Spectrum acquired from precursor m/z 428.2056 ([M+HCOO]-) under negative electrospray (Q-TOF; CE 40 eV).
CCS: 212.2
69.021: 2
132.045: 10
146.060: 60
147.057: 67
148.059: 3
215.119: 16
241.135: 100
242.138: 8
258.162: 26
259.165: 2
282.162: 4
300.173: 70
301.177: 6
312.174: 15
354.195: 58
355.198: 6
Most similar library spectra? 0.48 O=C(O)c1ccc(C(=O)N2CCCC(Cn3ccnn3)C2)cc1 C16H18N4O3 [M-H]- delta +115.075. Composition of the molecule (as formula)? C19H25N7O2. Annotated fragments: 300.173 C17H22N3O2-; 241.135 C15H17N2O-; 147.057 C8H7N2O-. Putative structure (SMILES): Cc1ccc2oc(N3CCC(C(C)NC(=O)CCn4cnnn4)CC3)nc2c1.
